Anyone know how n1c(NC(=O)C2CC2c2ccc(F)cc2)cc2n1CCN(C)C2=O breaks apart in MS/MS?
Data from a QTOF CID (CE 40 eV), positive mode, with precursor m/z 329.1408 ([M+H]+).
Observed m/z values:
108.056=9 109.045=13 [C7H6F+] 110.072=51 [C5H8N3+] 115.054=22 [C9H7+] 122.071=11 [C6H8N3+] 133.045=16 [C9H6F+] 135.061=92 [C9H8F+] 136.051=18 [C6H6N3O+] 145.045=57 [C10H6F+] 160.055=10 [C10H7FN+] 163.056=33 [C10H8FO+] 165.078=22 [C7H9N4O+] 167.093=100 [C7H11N4O+] 193.073=12 [C8H9N4O2+] 254.109=14 [C15H13FN3+] 287.130=8 [C15H16FN4O+] 311.129=13 [C17H16FN4O+]
